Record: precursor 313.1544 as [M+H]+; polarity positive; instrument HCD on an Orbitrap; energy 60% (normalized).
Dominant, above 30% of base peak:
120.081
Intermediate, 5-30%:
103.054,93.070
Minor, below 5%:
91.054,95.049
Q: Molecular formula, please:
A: C18H20N2O3
Q: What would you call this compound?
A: H-phe-phe-oh
Q: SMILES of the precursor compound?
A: NC(Cc1ccccc1)C(=O)NC(Cc1ccccc1)C(=O)O
